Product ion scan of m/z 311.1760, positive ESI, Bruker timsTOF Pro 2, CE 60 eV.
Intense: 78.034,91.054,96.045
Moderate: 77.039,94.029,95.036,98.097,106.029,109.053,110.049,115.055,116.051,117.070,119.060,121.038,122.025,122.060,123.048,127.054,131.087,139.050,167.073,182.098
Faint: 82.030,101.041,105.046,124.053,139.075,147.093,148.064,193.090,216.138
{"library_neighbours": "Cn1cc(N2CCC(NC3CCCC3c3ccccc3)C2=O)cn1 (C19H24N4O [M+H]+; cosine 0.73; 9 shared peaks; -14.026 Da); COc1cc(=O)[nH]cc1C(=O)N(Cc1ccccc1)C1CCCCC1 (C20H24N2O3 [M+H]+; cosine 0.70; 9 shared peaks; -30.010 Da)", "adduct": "[M+H]+", "formula": "C19H22N2O2", "precursor_ion": "C19H23N2O2+", "groups": "amide; benzene ring; pyridine; piperidine", "smiles": "O=C(c1cc[nH]c(=O)c1)N1CCC(CCc2ccccc2)CC1"}
